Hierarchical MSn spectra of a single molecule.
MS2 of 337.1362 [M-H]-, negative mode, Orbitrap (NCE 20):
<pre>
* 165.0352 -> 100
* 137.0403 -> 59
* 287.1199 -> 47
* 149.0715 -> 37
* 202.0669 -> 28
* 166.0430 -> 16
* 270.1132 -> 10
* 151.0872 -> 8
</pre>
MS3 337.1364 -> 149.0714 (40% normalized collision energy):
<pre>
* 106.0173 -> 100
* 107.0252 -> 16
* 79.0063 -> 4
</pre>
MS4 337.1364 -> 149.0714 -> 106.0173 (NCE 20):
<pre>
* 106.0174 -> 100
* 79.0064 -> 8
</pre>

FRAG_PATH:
C17H19F2N2O3- -(C9H10F2O2)-> C8H9N2O- -(C3H7)-> C5H2N2O-
1. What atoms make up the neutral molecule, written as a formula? C17H20F2N2O3
2. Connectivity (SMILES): CC(C)N1C(=O)CCC1C(=O)NC1(c2c(F)cccc2F)COC1
